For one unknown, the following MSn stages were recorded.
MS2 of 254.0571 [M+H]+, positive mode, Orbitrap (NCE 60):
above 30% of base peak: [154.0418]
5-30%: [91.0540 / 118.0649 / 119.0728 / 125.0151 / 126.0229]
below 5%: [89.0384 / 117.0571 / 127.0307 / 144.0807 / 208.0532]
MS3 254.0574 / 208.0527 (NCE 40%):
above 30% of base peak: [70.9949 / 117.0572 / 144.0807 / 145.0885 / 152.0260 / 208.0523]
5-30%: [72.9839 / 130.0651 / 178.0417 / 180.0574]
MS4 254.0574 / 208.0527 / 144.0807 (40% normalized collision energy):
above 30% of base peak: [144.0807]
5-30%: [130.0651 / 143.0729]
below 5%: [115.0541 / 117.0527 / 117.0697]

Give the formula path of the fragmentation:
C12H13ClNO3+, minus CH2O2 gives C11H11ClNO+, minus CHClO gives C10H10N+
Formula: C12H12ClNO3
Smiles: c1c(Cl)ccc(C)c1N1CC(C(=O)O)CC1=O
